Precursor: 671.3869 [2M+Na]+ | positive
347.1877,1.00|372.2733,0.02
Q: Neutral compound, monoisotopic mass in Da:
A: 324.1984
Q: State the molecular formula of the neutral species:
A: C16H28N4OS
Q: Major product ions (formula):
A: 347.1877 C16H28N4NaOS+
Q: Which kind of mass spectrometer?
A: Bruker timsTOF Pro 2
Q: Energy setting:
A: 20 eV
Q: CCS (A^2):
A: 263.7
